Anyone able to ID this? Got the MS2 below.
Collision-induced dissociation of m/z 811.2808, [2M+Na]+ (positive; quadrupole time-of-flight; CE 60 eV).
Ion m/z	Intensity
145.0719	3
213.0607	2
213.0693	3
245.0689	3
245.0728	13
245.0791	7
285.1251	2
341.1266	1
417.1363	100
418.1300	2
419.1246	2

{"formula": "C21H22N4O2S", "smiles": "Cc1cccc(NC(=O)C2CSCN2C(=O)Cc2cn3cccc(C)c3n2)c1"}
